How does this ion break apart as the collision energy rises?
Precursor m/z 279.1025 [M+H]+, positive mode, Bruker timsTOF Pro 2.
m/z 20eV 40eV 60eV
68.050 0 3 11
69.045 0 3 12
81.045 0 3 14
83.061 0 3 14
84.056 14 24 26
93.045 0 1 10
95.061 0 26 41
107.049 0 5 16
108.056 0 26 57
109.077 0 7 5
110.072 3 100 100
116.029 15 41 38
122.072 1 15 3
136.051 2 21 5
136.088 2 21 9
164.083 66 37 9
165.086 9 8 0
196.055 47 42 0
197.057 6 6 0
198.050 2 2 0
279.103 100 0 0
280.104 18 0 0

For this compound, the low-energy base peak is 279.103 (C11H15N6OS+) and the high-energy base peak is 110.072 (C5H8N3+).
What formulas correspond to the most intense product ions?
196.055 C8H10N3OS+; 164.083 C8H10N3O+; 136.088 C7H10N3+; 136.051 C6H6N3O+; 122.072 C6H8N3+; 116.029 C3H6N3S+; 110.072 C5H8N3+; 108.056 C5H6N3+
Proposed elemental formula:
C11H14N6OS
Structure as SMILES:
Cn1cc(N2CCC(Sc3ncnn3C)C2=O)cn1
